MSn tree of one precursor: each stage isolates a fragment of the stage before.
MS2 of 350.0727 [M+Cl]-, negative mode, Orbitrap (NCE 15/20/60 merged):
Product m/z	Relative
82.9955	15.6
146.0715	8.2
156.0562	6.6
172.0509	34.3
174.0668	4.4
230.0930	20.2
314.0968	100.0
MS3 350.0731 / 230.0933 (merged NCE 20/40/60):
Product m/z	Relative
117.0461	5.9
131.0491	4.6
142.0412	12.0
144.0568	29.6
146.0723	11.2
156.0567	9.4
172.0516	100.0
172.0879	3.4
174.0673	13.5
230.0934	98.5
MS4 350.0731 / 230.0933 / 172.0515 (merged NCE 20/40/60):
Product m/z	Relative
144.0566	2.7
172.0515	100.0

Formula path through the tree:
C16H17ClN3O2S-, minus C4H5ClS gives C12H12N3O2-, minus C3H6O gives C9H6N3O-
{"formula": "C16H17N3O2S", "smiles": "C(CCO)Nc1nc2ccccc2n1CC(=O)c1cccs1"}
